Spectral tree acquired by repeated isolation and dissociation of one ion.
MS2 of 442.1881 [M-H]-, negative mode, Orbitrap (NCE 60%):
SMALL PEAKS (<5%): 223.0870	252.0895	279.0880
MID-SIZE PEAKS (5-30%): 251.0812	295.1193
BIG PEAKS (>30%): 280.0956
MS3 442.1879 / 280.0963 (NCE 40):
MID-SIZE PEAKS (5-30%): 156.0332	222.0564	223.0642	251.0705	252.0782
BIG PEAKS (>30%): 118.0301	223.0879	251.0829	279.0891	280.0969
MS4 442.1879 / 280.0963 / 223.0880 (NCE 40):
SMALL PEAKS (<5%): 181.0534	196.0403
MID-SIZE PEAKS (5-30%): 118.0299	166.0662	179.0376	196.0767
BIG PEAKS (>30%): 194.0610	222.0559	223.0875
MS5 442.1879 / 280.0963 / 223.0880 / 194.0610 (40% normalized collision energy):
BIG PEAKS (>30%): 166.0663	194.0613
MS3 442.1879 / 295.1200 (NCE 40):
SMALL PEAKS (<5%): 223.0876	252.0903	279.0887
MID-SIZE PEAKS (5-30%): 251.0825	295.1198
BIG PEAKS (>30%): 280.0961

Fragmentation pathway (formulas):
C25H24N5O3-, minus C9H9NO gives C16H15N4O2-
Top-ranked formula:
C25H25N5O3
Please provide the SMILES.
COc1ccc(-c2cc3nc4c(c(=O)n3[nH]2)CCN(C(=O)Nc2ccc(C)cc2C)C4)cc1
